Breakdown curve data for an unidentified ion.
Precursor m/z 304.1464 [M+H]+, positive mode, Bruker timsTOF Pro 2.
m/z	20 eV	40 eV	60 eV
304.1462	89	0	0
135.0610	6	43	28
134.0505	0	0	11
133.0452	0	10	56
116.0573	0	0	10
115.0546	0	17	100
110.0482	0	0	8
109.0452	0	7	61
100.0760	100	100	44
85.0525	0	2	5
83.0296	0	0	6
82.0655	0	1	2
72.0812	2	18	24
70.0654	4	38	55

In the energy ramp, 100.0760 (C5H10NO+) starts as the base peak and 115.0546 (C9H7+) ends as it.
Label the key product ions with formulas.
135.0610 C9H8F+; 133.0452 C9H6F+; 115.0546 C9H7+; 109.0452 C7H6F+; 100.0760 C5H10NO+; 72.0812 C4H10N+; 70.0654 C4H8N+
Give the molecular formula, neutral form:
C16H18FN3O2
What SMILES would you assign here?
CN1CCOC(c2noc(C3(c4ccccc4F)CC3)n2)C1
